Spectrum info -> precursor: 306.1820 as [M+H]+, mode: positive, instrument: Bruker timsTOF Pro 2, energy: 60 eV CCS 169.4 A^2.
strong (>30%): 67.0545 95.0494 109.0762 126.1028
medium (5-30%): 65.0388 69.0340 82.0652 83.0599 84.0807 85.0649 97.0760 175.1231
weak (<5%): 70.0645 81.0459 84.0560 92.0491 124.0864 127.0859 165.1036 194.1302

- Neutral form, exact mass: 305.1739
- What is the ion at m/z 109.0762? C6H9N2+
- m/z 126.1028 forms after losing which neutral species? C10H12O3
- Substructure-indicative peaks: 84.0807 = tetrahydropyridinium (piperidine type)
- Elemental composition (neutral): C16H23N3O3
- Anyone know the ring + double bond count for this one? 7
- Which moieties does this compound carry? amide; alcohol; piperidine
- Translate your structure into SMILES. C1C(c2noc(C3CC3)n2)CCCN1C(=O)C1(O)CCCC1
- Which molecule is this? 1-[3-(5-cyclopropyl-1,2,4-oxadiazol-3-yl)piperidine-1-carbonyl]cyclopentan-1-ol
